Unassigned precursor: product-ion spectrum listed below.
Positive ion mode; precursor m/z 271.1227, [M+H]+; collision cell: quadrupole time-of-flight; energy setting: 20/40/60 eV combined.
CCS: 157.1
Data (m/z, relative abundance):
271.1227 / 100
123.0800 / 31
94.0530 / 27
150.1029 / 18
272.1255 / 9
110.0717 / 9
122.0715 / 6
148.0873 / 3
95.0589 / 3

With [M+H]+ as the ion type, we get M = 271.1227 - 1.0073 = 270.1154.
Considering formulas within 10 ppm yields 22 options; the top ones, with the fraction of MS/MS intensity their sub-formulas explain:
C9H12F2N8 +0.5 ppm, 91%
C11H18N4O2S +1.4 ppm, 91%
C16H15FN2O -5.2 ppm, 91%
On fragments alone C11H18N4O2S and C9H12F2N8 are a draw. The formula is C11H18N4O2S (+1.4 ppm, RDBE 5).
Fragment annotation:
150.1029 C8H12N3+, loss of C3H7NO2S
148.0873 C8H10N3+, loss of C3H9NO2S
122.0715 C6H8N3+, loss of C5H11NO2S
110.0717 C5H8N3+, loss of C6H11NO2S
94.0530 C5H6N2+, loss of C6H13N2O2S
These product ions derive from Cc1cc(NCC2CCN(S(C)(=O)=O)C2)ncn1, molecular formula C11H18N4O2S.
